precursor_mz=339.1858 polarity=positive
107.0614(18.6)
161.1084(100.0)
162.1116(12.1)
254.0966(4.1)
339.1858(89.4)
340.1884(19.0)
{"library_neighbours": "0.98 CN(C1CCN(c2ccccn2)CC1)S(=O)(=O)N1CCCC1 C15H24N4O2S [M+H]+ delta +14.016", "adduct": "[M+H]+", "formula": "C16H26N4O2S", "fragments": "254.0966 C11H16N3O2S+, 161.1084 C10H13N2+, 107.0614 C6H7N2+", "neutral_losses": "C5H11N (piperidine) to 254.0966", "groups": "sulfonamide, pyridine, piperidine", "name": "N-methyl-N-[1-(pyridin-2-yl)piperidin-4-yl]piperidine-1-sulfonamide", "smiles": "CN(C1CCN(c2ccccn2)CC1)S(=O)(=O)N1CCCCC1", "instrument": "Bruker timsTOF Pro 2", "collision_energy": "20 eV", "ccs": "175.2"}
